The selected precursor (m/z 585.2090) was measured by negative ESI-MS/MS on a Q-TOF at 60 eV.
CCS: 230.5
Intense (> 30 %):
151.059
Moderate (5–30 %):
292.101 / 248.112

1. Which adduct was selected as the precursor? [2M-H]-
2. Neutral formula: C15H19NO3S
3. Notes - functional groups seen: carboxylic acid, amide, pyrrolidine, thiophene
4. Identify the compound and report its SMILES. CC1CCc2sc(C(=O)N3CCC(C(=O)O)C3)cc2C1
